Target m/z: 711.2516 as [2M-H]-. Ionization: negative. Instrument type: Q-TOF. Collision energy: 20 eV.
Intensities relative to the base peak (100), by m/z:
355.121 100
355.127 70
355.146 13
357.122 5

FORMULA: C17H22ClFN2O3
PRECURSOR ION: C34H43Cl2F2N4O6-
